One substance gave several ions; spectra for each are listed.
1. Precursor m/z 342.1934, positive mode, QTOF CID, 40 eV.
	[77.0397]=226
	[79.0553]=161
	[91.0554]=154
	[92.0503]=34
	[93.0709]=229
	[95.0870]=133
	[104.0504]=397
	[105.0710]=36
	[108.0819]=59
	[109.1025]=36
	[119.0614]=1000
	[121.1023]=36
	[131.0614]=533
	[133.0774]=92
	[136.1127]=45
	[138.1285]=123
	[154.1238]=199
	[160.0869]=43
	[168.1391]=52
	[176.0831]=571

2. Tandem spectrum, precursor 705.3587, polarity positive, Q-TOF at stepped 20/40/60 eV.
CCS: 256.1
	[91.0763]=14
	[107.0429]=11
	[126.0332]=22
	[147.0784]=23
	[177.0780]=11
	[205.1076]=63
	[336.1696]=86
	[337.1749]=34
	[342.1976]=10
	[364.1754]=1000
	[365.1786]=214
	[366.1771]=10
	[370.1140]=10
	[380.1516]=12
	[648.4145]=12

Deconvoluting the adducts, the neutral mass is 341.1861 from 342.1934 as [M+H]+, 341.1847 from 705.3587 as [2M+Na]+.
Formula: C18H23N5O2
Fragments: from the [2M+Na]+ precursor, 364.1754 C18H23N5NaO2+; 205.1076 C10H13N4O+
Smiles: O=C(Cn1nnnc1-c1ccccc1)NCC1CCOC2(CCC2)C1
Name: N-({5-oxaspiro[3.5]nonan-8-yl}methyl)-2-(5-phenyl-1H-1,2,3,4-tetrazol-1-yl)acetamide
